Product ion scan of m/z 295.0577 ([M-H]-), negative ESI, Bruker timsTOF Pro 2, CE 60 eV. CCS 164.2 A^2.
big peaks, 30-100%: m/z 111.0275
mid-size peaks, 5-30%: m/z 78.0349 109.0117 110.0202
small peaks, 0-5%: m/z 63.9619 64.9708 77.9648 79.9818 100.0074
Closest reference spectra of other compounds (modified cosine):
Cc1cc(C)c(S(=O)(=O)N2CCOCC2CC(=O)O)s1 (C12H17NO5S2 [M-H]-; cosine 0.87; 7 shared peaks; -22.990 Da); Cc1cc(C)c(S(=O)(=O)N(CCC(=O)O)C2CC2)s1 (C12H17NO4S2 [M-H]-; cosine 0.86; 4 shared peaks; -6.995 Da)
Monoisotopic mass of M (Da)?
296.0653
Formula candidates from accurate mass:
C13H16N2O2S2 (-1.2 ppm), C8H17ClN6S2 (+1.7 ppm), C13H13F5S (-2.8 ppm), C9H16ClF3O5 (+3.9 ppm), C12H21ClO2S2 (-7.3 ppm); 61 CHNOPSFCl formulas within 10 ppm
Composition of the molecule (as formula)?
C13H16N2O2S2
Top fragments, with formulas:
111.0275 C6H7S-; 110.0202 C6H6S-; 109.0117 C6H5S-; 78.0349 C5H4N-
Determine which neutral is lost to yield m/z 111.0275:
C7H8N2O2S
Unsaturation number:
7
What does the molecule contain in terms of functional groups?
sulfonamide; pyridine; thiophene
Proposed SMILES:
Cc1cc(S(=O)(=O)NC(C)c2cccnc2)c(C)s1
